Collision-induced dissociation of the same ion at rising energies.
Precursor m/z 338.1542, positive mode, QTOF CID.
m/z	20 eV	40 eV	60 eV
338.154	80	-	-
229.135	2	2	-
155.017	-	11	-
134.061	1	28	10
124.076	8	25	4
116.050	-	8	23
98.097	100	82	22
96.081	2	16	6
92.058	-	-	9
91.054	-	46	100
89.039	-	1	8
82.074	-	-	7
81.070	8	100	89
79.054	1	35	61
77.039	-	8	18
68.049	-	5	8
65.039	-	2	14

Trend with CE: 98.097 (C6H12N+) dominant early, 91.054 (C7H7+) dominant late.
{"adduct": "[M+H]+", "formula": "C16H23N3O3S", "smiles": "CCNS(=O)(=O)c1cccc(CNC(=O)N2CC3CCC3C2)c1"}
